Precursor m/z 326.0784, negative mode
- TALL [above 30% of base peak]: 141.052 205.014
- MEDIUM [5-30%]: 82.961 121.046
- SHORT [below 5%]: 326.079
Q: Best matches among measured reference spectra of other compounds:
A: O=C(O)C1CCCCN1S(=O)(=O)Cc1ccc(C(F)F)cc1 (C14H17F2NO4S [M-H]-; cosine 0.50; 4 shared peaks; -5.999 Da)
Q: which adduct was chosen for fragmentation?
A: [M-H]-
Q: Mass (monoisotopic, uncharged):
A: 327.0853
Q: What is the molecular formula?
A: C14H15F2N3O2S
Q: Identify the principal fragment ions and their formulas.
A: 205.014 C8H7F2O2S-; 141.052 C8H7F2-; 121.046 C8H6F-
Q: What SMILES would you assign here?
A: O=S(=O)(Cc1ccc(C(F)F)cc1)Cc1nc(C2CC2)n[nH]1
Q: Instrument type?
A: Bruker timsTOF Pro 2
Q: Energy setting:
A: 20 eV
Q: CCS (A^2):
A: 174.1
